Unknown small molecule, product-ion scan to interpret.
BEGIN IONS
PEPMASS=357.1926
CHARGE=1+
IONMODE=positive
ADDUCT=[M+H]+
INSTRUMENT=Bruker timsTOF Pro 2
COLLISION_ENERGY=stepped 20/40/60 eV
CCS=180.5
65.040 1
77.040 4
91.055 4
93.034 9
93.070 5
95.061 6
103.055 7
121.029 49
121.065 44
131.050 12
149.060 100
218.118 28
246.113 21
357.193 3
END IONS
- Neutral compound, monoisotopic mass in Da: 356.1848
- Peak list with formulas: 246.113 C14H16NO3+; 218.118 C13H16NO2+; 149.060 C9H9O2+; 121.065 C8H9O+; 121.029 C7H5O2+
- Looking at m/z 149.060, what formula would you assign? C9H9O2+
- Key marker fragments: 77.040 = phenyl
- Give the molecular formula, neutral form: C19H24N4O3
- What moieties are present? amide; benzene ring; pyrrolidine; pyrazole
- Give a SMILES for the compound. CCOc1ccccc1C(=O)N1CCCC1C(=O)NCc1ccnn1C
- Compound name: 1-(2-ethoxybenzoyl)-N-[(1-methyl-1H-pyrazol-5-yl)methyl]pyrrolidine-2-carboxamide
